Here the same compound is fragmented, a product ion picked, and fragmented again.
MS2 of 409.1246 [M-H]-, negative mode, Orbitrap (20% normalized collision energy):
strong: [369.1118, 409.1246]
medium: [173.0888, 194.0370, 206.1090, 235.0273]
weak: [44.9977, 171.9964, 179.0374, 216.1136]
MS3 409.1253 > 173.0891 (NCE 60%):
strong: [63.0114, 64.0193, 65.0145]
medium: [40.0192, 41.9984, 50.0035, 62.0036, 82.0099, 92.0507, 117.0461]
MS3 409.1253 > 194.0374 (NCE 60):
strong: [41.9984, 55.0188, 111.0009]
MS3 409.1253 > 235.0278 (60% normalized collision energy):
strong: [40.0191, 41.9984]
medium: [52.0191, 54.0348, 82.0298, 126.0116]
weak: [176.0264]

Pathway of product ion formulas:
C19H20ClF2N4O2- -(C11H9ClN2O2)-> C8H11F2N2-
C19H20ClF2N4O2- -(C11H15ClFN)-> C8H5FN3O2-
C19H20ClF2N4O2- -(C8H12F2N2)-> C11H8ClN2O2-
Q: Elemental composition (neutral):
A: C19H21ClF2N4O2
Q: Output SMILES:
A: O=C(NC1CCN(c2ccc(Cl)cc2)C1=O)c1cnn(CC(C)C)c1C(F)F
